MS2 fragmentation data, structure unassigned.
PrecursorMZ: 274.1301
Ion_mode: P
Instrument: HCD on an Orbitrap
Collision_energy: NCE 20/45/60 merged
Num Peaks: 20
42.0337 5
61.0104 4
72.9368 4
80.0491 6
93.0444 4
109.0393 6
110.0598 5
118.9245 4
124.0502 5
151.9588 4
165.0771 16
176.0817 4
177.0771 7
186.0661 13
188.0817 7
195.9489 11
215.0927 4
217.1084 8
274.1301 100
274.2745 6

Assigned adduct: [M+H]+. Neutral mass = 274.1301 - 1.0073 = 273.1228 Da.
Mass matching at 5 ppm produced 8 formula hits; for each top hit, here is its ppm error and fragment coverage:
C13H15N5O2 +0.9 ppm, 77%
C10H16FN5O3 -3.3 ppm, 50%
C8H16ClN9 +4.0 ppm, 73%
With C13H15N5O2, the peak at m/z 110.0598 becomes C6H8NO+; with C8H16ClN9 it stays unassigned.
best_formula=C13H15N5O2 ppm_error=+0.9 rdbe=9
MS2 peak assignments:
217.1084 C11H13N4O+, loss of C2H3NO
188.0817 C10H10N3O+, loss of C3H6N2O
186.0661 C10H8N3O+, loss of C3H8N2O
177.0771 C8H9N4O+, loss of C5H7NO
165.0771 C7H9N4O+, loss of C6H7NO
109.0393 C5H5N2O+, loss of C8H11N3O
80.0491 C5H6N+, loss of C8H10N4O2
Identified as Cc1noc2ncnc(N3CCC4(CNC(=O)C4)C3)c12 (molecular formula C13H15N5O2).
